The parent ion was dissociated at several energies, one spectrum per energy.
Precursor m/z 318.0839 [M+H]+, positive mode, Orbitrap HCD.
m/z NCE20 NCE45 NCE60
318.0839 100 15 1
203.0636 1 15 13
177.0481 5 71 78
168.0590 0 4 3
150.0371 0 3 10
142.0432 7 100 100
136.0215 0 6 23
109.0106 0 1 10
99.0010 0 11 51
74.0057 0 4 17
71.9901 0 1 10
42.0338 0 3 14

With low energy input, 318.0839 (C14H16N5S2+) is the prominent product ion; with high energy input, 142.0432 (C5H8N3S+) is.
Question: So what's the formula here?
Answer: C14H15N5S2
Question: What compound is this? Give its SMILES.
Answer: c1cccc2snc(N3CCN(c4nnc(C)s4)CC3)c12
